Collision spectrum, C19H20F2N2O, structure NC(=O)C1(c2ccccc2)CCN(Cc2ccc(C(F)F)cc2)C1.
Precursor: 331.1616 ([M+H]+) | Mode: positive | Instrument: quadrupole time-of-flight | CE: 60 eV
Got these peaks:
{"mz_values": [91.0548, 101.0392, 115.0550, 117.0710, 121.0457, 141.0518, 144.0818],
 "intensity_values": [1000, 124, 39, 41, 75, 914, 65]}
Collision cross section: 178.8
